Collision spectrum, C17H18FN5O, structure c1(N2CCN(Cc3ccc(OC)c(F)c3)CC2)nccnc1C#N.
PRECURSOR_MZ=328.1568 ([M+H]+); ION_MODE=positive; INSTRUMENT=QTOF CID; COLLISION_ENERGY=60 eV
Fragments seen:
**abundant (>30%)** 77.038 [C6H5+]	139.056 [C8H8FO+]
**less abundant (5-30%)** 91.054 [C7H7+]	96.037 [C6H5F+]	105.034 [C7H5O+]	109.045 [C7H6F+]	124.032
**low abundance (<5%)** 95.030 [C6H4F+]
